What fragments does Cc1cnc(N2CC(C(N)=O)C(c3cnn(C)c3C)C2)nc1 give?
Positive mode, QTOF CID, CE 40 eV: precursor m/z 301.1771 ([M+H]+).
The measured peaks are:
major (30-100%): 242.1410 [C13H16N5+]	122.0723 [C6H8N3+]	230.1409 [C12H16N5+]	109.0769 [C6H9N2+]
moderate (5-30%): 121.0768 [C7H9N2+]	133.0767 [C8H9N2+]	163.0879 [C9H11N2O+]	160.0880 [C9H10N3+]	147.0926 [C9H11N2+]	240.1256 [C13H14N5+]	110.0741	123.0923 [C7H11N2+]	93.0456 [C5H5N2+]	211.0988 [C12H11N4+]	134.0739 [C7H8N3+]	227.1171	226.1100 [C12H12N5+]	199.1005 [C11H11N4+]	135.0926 [C8H11N2+]
minor (0-5%): 95.0612 [C5H7N2+]
Collision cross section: 173.9
